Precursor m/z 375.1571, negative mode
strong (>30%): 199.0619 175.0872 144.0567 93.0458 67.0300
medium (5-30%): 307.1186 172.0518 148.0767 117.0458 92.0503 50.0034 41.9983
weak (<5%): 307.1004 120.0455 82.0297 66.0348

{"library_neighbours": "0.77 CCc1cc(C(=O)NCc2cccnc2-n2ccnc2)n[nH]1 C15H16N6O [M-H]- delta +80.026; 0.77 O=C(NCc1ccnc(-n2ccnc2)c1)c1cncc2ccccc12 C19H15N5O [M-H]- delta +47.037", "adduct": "[M-H]-", "candidate_formulas": "C20H20N6O2 (-1.1 ppm), C10H26FN6O6P (+2.2 ppm), C17H26F2N2O3S (+3.1 ppm), C20H22F6 (+4.8 ppm); 55 CHNOPSFCl formulas within 5 ppm", "formula": "C20H20N6O2", "fragments": "199.0619 C10H7N4O-, 175.0872 C10H11N2O-, 148.0767 C9H10NO-, 144.0567 C8H6N3-, 92.0503 C6H6N-, 67.0300 C3H3N2-, 50.0034 C3N-, 41.9983 CNO-", "diagnostic_ions": "41.9983 = cyanate", "smiles": "O=C(NCc1cccnc1-n1ccnc1)Nc1cccc(C(=O)NC2CC2)c1", "instrument": "Orbitrap ID-X, MSn scans merged into one pseudo-MS2", "collision_energy": "NCE 15/20/40/60 merged"}
